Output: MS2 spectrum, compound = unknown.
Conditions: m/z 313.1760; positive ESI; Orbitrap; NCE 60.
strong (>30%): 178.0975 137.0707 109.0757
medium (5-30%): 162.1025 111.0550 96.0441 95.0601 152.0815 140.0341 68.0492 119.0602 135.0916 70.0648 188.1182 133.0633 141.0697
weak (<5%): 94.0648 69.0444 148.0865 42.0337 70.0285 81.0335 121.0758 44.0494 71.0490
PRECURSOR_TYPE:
[M+H]+
Molecular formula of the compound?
C16H20N6O
Inferred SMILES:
COc1cc(N2CCN(c3ccnc(C4CC4)n3)CC2)ncn1
